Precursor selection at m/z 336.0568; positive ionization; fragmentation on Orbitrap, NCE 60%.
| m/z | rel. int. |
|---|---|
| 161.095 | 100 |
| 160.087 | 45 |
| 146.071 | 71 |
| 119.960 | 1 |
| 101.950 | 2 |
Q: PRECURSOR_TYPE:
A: [M+H]+
Q: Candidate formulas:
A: C15H14ClN3O2S (0.0 ppm), C7H16Cl2FN7OS (-0.9 ppm), C10H17ClF3N3S2 (-2.8 ppm), C8H11ClFN9OS (+4.6 ppm); 48 CHNOPSFCl formulas within 5 ppm
Q: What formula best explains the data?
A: C15H14ClN3O2S
Q: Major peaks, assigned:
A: 161.095 C9H11N3+, 160.087 C9H10N3+, 146.071 C8H8N3+
Q: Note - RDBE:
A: 10
Q: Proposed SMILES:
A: [nH]1c(NS(=O)(=O)c2ccc(Cl)cc2)nc2cc(C)c(C)cc12
